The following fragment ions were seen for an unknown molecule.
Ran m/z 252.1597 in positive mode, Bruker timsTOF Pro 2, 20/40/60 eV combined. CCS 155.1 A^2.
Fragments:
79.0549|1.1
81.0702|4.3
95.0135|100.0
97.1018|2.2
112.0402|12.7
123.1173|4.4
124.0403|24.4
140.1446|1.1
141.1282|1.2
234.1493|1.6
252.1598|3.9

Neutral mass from [M+H]+: 252.1597 - 1.0073 = 251.1524 Da.
Accurate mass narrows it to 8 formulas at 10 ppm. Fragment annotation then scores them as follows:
C14H21NO3 +1.1 ppm, 100%
C12H23F2NS +2.0 ppm, 8%
C9H22ClN5O +4.5 ppm, 94%
C12H18FN5 -8.8 ppm, 9%
Going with C14H21NO3 here - most fragments fit it, +1.1 ppm off, RDBE 5.
What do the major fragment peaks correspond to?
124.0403 C6H6NO2+, loss of C8H16O
123.1173 C9H15+, loss of C5H7NO3
112.0402 C5H6NO2+, loss of C9H16O
95.0135 C5H3O2+, loss of C9H19NO
81.0702 C6H9+, loss of C8H13NO3
Q: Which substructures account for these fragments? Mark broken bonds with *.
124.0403 *CNC(=O)c1ccco1
112.0402 *NC(=O)c1ccco1
95.0135 *C(=O)c1ccco1
Pretty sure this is CC(C)(C)C1OCCC1CNC(=O)c1ccco1 - formula checks out as C14H21NO3.
Heads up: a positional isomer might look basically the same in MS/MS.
